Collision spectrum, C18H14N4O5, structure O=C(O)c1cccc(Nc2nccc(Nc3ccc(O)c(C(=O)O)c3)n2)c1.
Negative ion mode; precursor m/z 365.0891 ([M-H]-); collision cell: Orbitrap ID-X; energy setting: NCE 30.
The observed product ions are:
(117.0448 45)
(159.0550 6)
(277.1075 100)
(321.0972 33)
(365.0868 11)
